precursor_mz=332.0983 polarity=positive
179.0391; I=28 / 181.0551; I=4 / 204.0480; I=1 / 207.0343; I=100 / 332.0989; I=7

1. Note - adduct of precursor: [M+H]+
2. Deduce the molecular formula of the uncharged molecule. C15H14FN5OS
3. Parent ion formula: C15H15FN5OS+
4. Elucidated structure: Cc1ccc(NC(=O)C(C)Sc2ncnc3[nH]cnc23)c(F)c1
5. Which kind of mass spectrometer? Bruker timsTOF Pro 2
6. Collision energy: 20 eV
7. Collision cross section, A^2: 178.6
